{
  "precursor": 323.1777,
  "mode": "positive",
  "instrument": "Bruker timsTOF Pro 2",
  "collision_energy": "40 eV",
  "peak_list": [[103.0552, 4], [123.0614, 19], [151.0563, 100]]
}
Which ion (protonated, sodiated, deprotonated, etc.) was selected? [M+H]+. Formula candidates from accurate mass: C14H24F2N2O4 (0.0 ppm), C16H28ClFO3 (-2.1 ppm), C17H23FN2O3 (+3.6 ppm); 31 CHNOPSFCl formulas within 10 ppm. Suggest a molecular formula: C17H23FN2O3. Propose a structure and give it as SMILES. C=CCC(CC)NC(=O)NCCc1cc(F)cc2c1OCOC2.
